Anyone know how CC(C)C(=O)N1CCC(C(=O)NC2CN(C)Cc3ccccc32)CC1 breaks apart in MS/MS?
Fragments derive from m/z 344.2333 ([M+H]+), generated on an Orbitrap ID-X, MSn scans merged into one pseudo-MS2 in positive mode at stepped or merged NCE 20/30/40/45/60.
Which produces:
dominant, over 30% | 144.0806 / 146.0961 / 344.2331
intermediate, 5 to 30% | 95.0491 / 103.0542 / 105.0697 / 129.0574 / 131.0728
